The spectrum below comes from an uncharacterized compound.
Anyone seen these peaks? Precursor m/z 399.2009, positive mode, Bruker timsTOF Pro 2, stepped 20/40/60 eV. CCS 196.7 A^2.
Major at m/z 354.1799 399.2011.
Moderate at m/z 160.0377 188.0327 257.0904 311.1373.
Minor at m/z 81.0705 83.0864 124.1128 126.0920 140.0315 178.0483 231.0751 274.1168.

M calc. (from [M+H]+): 399.2009 - 1.0073 = 398.1936 Da
formula_candidates=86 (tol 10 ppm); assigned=C19H25F3N4O2; error=+1.7 ppm; rdbe=8
Assigned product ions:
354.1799 C18H23F3N3O+, loss of formamide (or NH3 + CO) (CH3NO)
311.1373 C16H18F3N2O+, loss of C3H8N2O
257.0904 C12H12F3N2O+, loss of C7H14N2O
188.0327 C8H5F3NO+, loss of C11H21N3O
160.0377 C7H5F3N+, loss of C12H21N3O2
Suggested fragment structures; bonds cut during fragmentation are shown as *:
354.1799 *C1(N2CCN(C(=O)c3cc(C(F)(F)F)cnc3C)CC2)CCCCC1
257.0904 *CCN(CC*)C(=O)c1cc(C(F)(F)F)cnc1C
188.0327 *C(=O)c1cc(C(F)(F)F)cnc1C
160.0377 *c1cc(C(F)(F)F)cnc1C
Identity: 1-{4-[2-methyl-5-(trifluoromethyl)pyridine-3-carbonyl]piperazin-1-yl}cyclohexane-1-carboxamide, C19H25F3N4O2, structure Cc1ncc(C(F)(F)F)cc1C(=O)N1CCN(C2(C(N)=O)CCCCC2)CC1.
